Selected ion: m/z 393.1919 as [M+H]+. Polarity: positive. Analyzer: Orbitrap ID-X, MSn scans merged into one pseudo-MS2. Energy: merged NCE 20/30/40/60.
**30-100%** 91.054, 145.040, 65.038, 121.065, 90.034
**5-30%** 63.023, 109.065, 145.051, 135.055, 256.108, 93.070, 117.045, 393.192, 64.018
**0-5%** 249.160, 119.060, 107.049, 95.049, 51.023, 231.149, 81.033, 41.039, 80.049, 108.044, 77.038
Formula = C22H24N4O3
Smiles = COc1ccccc1CNC(=O)C1CCCN(C(=O)c2ccc3[nH]ncc3c2)C1
